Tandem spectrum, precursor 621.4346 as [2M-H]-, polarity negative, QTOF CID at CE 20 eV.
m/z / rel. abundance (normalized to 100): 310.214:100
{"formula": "C16H29N3O3"}
